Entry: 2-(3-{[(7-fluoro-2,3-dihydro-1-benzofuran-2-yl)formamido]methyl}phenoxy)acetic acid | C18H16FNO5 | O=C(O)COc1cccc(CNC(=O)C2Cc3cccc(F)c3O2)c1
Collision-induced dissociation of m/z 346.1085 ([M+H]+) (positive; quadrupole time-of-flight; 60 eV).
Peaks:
S [> 30 %]:
77.0389 [C6H5+]	107.0493 [C7H7O+]
M [5–30 %]:
79.0543 [C6H7+]	91.0542 [C7H7+]	109.0449 [C7H6F+]	165.0552 [C9H9O3+]
CCS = 177.5
